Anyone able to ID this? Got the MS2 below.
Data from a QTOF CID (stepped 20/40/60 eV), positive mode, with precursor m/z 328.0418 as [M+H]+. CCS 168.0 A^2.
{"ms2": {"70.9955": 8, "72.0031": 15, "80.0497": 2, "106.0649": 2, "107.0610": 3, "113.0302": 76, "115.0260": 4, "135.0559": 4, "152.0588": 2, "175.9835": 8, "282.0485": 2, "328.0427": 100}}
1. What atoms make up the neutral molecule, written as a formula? C12H13N3O4S2
2. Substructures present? aniline nitrogen; nitro; sulfonamide; benzene ring; thiazole
3. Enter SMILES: Cc1nc(C)c(S(=O)(=O)Nc2cccc([N+](=O)[O-])c2C)s1
